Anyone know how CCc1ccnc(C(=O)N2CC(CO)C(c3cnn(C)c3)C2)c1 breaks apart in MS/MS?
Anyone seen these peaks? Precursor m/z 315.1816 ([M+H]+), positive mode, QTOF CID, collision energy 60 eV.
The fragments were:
77.0392		0.32 <C6H5+>
79.0549		0.29
80.0501		0.02 <C5H6N+>
94.0655		0.02 <C6H8N+>
95.0608		0.07 <C5H7N2+>
106.0656		1.00 <C7H8N+>
124.0761		0.04 <C7H10NO+>
131.0608		0.03 <C8H7N2+>
132.0689		0.03 <C8H8N2+>
CCS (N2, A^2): 181.8
